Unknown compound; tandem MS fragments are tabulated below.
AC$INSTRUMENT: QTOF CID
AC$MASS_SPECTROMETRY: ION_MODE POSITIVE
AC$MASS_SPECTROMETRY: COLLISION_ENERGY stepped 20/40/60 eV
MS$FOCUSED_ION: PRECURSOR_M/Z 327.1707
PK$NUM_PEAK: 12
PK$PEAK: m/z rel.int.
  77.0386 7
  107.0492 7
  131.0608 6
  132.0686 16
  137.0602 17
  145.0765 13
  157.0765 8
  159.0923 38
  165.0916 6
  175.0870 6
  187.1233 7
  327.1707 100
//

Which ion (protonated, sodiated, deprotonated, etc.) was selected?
[M+H]+
Identify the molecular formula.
C19H22N2O3
Top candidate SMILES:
COc1cccc(OCCCn2c(CCO)nc3ccccc32)c1
